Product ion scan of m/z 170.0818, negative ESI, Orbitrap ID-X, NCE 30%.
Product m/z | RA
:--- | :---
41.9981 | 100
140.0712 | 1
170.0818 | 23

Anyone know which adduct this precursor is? [M-H]-. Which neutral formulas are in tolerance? C8H13NO3 (-2.7 ppm). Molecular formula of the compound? C8H13NO3. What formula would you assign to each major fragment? 41.9981 CNO-. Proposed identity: 5-oxo-3-(propan-2-yl)pyrrolidine-3-carboxylic acid. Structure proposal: CC(C)C1(C(=O)O)CNC(=O)C1.
